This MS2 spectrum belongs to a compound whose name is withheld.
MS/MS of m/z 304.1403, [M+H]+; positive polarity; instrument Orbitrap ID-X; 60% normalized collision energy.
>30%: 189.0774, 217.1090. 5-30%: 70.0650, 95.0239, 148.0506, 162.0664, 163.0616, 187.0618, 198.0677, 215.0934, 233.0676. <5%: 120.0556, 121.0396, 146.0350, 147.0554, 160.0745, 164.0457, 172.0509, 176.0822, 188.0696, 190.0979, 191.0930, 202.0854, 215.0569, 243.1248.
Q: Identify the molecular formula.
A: C14H17N5O3
Q: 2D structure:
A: CCn1cc(C(=O)O)c(=O)c2cnc(N3CCNCC3)nc21
Q: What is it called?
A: pipemidic acid
